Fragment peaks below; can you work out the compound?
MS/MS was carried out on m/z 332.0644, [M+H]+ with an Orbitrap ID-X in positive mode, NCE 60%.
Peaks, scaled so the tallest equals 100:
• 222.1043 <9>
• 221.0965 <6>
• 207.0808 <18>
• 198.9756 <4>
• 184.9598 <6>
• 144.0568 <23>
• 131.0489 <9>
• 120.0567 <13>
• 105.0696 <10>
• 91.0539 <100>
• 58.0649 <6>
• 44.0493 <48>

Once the [M+H]+ adduct is accounted for, M = 332.0644 - 1.0073 = 331.0571 Da.
Elemental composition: C17H18BrNO, -0.2 ppm, RDBE 9.
Reading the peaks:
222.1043 C16H14O+, loss of CH5BrN
221.0965 C16H13O+, loss of CH6BrN
207.0808 C15H11O+, loss of C2H8BrN
144.0568 C10H8O+, loss of C7H11BrN
131.0489 C9H7O+, loss of C8H12BrN
120.0567 C8H8O+, loss of C9H11BrN
105.0696 C8H9+, loss of C9H10BrNO
91.0539 C7H7+, loss of C10H12BrNO; benzyl/tropylium
44.0493 C2H6N+, loss of C15H13BrO
Solution: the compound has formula C17H18BrNO and SMILES Brc1cc2c(cc1O)C(c1ccccc1)CN(C)CC2.
